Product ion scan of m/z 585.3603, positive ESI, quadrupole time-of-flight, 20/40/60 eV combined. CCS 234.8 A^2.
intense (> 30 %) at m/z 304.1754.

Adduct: [2M+Na]+
Neutral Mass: 281.1852
Formula: C13H23N5O2
Rdbe: 5
